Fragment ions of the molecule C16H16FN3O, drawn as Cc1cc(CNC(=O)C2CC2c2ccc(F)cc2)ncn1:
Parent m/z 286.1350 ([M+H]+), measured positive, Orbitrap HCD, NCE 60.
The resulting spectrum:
# m/z;RelativeIntensity [%];assignment
163.055;100;C10H8FO+
173.051;95;
135.060;94;C9H8F+
115.054;83;C9H7+
123.079;58;C6H9N3+
133.045;31;C9H6F+
124.087;28;C6H10N3+
109.045;26;C7H6F+
